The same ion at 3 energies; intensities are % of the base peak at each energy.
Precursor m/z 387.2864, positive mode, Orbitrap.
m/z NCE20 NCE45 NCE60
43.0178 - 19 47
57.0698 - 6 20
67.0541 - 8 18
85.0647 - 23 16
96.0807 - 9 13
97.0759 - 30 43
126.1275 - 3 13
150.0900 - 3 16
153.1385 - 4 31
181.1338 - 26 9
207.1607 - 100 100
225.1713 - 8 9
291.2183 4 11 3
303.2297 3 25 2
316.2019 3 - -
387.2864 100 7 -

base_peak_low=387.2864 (C21H35N6O+); base_peak_high=207.1607 (C11H19N4+)
Q: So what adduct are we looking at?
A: [M+H]+
Q: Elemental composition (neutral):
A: C21H34N6O
Q: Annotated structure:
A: Cc1cc(C)n(Cc2nnc(N3CCC(C(C)(C)C)C3)n2CC2CCCO2)n1
